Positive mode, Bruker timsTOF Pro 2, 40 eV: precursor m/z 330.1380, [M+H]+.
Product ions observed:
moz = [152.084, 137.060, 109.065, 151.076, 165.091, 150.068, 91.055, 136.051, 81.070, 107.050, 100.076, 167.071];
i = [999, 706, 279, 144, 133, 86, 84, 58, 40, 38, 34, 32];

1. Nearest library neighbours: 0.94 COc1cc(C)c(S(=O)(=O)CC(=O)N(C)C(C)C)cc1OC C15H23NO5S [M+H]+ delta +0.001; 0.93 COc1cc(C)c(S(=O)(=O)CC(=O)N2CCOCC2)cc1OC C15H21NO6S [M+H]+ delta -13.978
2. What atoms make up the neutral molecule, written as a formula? C15H23NO5S
3. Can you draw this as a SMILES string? CCN(CC)C(=O)CS(=O)(=O)c1cc(OC)c(OC)cc1C
4. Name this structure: 2-(4,5-dimethoxy-2-methylbenzenesulfonyl)-N,N-diethylacetamide
